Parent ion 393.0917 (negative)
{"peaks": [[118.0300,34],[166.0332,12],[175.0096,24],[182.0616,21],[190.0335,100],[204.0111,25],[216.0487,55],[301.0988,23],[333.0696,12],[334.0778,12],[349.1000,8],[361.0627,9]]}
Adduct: [M-H]-
Formula: C21H18N2O4S
Fragments: 361.0627 C20H13N2O3S-; 349.1000 C20H17N2O2S-; 334.0778 C19H14N2O2S-; 333.0696 C19H13N2O2S-; 204.0111 C10H6NO2S-; 190.0335 C10H8NOS-; 175.0096 C9H5NOS-
Smiles: COc1ccccc1-c1nc(C(=O)N2Cc3ccccc3CC2C(=O)O)cs1
Instrument: Bruker timsTOF Pro 2
Collision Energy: 40 eV
Ccs: 202.1
